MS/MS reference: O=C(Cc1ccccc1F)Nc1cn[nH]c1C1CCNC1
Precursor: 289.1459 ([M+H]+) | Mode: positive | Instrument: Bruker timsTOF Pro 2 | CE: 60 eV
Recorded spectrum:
124.088 [3]
109.045 [100] "C7H6F+"
107.061 [4]
97.077 [4]
95.061 [2] "C5H7N2+"
92.050 [3] "C6H6N+"
89.039 [2] "C7H5+"
83.030 [13]
82.053 [3] "C4H6N2+"
80.050 [8]
